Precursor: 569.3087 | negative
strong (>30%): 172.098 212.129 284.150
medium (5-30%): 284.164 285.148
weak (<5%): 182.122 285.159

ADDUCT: [2M-H]-
FORMULA: C14H23NO5
SMILES: O=C(O)CCN(CC1CCCO1)C(=O)C1CCCOC1
INSTRUMENT: Bruker timsTOF Pro 2
COLLISION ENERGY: 40 eV
CCS: 241.2
